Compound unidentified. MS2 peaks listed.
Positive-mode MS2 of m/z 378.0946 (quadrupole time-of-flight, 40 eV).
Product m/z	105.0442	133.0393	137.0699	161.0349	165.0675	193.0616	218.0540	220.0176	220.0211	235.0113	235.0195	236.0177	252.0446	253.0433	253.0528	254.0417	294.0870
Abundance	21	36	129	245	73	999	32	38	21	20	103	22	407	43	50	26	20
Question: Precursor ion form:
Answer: [M+H]+
Question: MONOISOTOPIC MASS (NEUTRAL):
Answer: 377.0868
Question: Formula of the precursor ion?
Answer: C17H20N3O3S2+
Question: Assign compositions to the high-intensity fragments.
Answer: 253.0528 C10H11N3O3S+, 253.0433 C14H9N2OS+, 252.0446 C10H10N3O3S+, 220.0176 C9H6N3O2S+, 218.0540 C10H8N3O3+
Question: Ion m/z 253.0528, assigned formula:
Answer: C10H11N3O3S+
Question: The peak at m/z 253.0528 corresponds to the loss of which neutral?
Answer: C7H9S
Question: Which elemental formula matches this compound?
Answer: C17H19N3O3S2
Question: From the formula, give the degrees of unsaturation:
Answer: 10
Question: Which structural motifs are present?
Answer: ester, methoxy, aniline nitrogen, thioether, thiophene, pyrimidine
Question: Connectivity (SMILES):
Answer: CCCSc1nc2c(c(=O)[nH]1)C(c1cccs1)C(C(=O)OC)=C(C)N2
